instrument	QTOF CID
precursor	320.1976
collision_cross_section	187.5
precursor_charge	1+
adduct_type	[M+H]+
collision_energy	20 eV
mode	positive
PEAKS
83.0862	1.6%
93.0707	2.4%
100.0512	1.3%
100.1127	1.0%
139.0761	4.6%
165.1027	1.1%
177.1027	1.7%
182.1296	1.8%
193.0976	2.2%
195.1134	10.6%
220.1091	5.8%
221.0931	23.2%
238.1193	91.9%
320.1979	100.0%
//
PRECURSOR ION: C17H26N3O3+
FORMULA: C17H25N3O3
SMILES: O=C(Cc1noc(C2CC23CCOCC3)n1)NC1CCCCC1
